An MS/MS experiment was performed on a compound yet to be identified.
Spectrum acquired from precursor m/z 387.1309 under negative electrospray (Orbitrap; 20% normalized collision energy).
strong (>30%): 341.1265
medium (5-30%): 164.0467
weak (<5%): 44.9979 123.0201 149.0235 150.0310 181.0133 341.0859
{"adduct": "[M+HCOO]-", "formula": "C17H18N4O4", "name": "N-[(4-ETHOXYPHENYL)METHYL]-2-{3-METHYL-4-OXO-4H,5H-[1,2]OXAZOLO[5,4-D]PYRIMIDIN-5-YL}ACETAMIDE", "smiles": "CCOc1ccc(CNC(=O)Cn2cnc3onc(C)c3c2=O)cc1"}
